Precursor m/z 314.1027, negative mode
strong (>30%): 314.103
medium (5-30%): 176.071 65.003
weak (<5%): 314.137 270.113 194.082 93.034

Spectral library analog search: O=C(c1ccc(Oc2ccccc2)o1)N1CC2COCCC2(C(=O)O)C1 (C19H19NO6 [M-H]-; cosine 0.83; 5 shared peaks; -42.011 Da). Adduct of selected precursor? [M-H]-. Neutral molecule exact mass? 315.1107. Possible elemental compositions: C17H17NO5 (-2.2 ppm), C13H13F4N5 (-2.3 ppm), C9H19ClFN5O4 (-3.1 ppm), C10H23ClN3O4P (-4.7 ppm), C11H22ClNO7 (+4.7 ppm); 22 CHNOPSFCl formulas within 5 ppm. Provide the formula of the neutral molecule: C17H17NO5. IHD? 10. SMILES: O=C(O)C1CCN(C(=O)c2ccc(Oc3ccccc3)o2)CC1. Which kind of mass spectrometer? Orbitrap ID-X. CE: 20% (normalized).
